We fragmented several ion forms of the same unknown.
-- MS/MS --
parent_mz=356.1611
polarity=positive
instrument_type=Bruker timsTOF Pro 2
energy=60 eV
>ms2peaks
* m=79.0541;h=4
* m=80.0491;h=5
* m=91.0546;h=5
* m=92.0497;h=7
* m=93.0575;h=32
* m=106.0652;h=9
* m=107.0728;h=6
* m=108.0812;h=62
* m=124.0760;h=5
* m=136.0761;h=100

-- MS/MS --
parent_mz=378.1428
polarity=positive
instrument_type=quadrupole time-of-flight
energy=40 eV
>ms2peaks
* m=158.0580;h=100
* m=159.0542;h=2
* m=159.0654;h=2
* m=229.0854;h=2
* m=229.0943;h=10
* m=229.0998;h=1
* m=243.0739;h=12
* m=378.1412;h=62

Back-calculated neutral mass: 355.1538 from 356.1611 as [M+H]+; 355.1536 from 378.1428 as [M+Na]+.
Top-ranked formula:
C19H21N3O4
Write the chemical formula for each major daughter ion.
from the [M+H]+ precursor, 136.0761 C8H10NO+; 108.0812 C7H10N+; 106.0652 C7H8N+; 93.0575 C6H7N+; 92.0497 C6H6N+
Can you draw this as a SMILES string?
O=c1[nH]c(C)cc(C)c1CNC(=O)C1CN(C(C)=O)c2ccccc2O1
Identified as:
4-acetyl-N-[(4,6-dimethyl-2-oxo-1,2-dihydropyridin-3-yl)methyl]-3,4-dihydro-2H-1,4-benzoxazine-2-carboxamide
